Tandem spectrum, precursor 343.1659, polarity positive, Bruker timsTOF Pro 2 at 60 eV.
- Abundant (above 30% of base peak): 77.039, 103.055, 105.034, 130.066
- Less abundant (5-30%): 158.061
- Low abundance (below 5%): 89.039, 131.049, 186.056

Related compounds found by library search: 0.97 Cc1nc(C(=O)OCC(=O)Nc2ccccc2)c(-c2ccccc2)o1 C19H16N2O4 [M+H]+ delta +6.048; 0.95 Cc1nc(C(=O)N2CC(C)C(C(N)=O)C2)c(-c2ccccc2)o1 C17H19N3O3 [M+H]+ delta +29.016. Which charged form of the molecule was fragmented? [M+H]+. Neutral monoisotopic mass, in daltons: 342.1580. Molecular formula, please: C19H22N2O4. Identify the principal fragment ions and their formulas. 186.056 C11H8NO2+; 158.061 C10H8NO+; 130.066 C9H8N+; 77.039 C6H5+. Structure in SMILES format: Cc1nc(C(=O)OCC(=O)NC2CCCCC2)c(-c2ccccc2)o1. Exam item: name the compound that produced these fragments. (cyclohexylcarbamoyl)methyl 2-methyl-5-phenyl-1,3-oxazole-4-carboxylate.
